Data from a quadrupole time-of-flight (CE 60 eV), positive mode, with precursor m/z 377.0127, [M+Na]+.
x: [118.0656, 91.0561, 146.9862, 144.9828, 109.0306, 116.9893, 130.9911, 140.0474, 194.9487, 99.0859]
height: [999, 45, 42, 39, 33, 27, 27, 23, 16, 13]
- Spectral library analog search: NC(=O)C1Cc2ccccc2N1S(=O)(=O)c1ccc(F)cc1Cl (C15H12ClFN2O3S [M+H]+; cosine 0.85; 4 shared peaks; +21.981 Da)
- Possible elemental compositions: C15H12ClFN2O3S (-1.8 ppm), C8H17ClFN2O6PS (+4.9 ppm), C23H11ClS (-9.9 ppm); 154 CHNOPSFCl formulas within 10 ppm
- MolecularFormula: C15H12ClFN2O3S
- Candidate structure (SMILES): NC(=O)C1Cc2ccccc2N1S(=O)(=O)c1ccc(Cl)cc1F
